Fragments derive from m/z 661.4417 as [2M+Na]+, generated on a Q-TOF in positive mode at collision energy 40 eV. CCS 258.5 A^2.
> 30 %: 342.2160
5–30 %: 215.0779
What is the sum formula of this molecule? C18H29N3O2. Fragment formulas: 342.2160 C18H29N3NaO2+.
